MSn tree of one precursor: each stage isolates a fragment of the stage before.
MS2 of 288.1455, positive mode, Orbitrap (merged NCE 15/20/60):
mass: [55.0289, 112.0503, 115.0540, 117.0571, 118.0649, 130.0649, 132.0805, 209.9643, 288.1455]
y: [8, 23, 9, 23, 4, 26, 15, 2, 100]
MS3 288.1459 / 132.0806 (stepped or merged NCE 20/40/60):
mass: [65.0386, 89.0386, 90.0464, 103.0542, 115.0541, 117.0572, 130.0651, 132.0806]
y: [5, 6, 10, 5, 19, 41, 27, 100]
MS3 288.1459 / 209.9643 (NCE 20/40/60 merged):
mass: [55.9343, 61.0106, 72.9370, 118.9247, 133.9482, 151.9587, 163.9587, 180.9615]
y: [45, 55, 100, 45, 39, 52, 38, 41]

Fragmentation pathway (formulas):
C14H18N5O2+, minus C5H8N4O2 gives C9H10N+
{"adduct": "[M+H]+", "formula": "C14H17N5O2", "smiles": "Cn1cnn(CC(=O)N2CCCC2c2cccnc2)c1=O"}
